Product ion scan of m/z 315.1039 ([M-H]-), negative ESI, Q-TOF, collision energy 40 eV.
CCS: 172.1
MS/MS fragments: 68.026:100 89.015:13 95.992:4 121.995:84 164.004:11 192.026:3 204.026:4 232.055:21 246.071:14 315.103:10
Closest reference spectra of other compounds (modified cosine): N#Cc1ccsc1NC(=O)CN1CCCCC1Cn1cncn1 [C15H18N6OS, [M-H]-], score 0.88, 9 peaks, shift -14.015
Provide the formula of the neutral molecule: C14H16N6OS
Determine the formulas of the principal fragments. 232.055 C11H10N3OS-; 121.995 C5H2N2S-; 68.026 C2H2N3-
Output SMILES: N#Cc1ccsc1NC(=O)CN1CCCC1Cn1cncn1
